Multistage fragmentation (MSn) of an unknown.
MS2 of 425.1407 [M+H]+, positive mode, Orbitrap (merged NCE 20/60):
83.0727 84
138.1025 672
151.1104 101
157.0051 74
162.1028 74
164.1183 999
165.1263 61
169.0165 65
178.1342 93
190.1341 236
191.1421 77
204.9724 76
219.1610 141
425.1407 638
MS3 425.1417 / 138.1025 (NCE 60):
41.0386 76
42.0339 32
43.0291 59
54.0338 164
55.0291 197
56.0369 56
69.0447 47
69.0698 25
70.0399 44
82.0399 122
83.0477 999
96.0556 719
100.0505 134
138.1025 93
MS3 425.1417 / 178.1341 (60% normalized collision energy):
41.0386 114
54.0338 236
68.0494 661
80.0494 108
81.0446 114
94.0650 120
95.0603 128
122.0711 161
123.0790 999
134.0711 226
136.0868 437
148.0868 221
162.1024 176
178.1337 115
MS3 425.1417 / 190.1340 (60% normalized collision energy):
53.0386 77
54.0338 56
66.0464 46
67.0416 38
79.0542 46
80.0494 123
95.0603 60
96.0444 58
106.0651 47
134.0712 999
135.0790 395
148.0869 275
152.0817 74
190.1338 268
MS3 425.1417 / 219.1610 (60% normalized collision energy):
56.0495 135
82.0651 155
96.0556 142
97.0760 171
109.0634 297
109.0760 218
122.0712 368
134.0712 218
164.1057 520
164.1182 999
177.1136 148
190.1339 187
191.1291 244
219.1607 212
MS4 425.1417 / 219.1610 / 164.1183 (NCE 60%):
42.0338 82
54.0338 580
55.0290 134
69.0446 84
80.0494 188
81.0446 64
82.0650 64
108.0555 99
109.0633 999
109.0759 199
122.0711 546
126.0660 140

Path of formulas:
C19H26ClN4O3S+, minus C12H14ClNO3S gives C7H12N3+
C19H26ClN4O3S+, minus C9H10ClNO3S gives C10H16N3+
C19H26ClN4O3S+, minus C8H10ClNO3S gives C11H16N3+
C19H26ClN4O3S+, minus C7H7ClO3S gives C12H19N4+, minus C3H5N gives C9H14N3+
Question: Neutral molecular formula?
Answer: C19H25ClN4O3S
Question: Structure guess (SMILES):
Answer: COc1ccc(S(=O)(=O)N2CCCC(c3nnc4n3CCCCC4)C2)cc1Cl
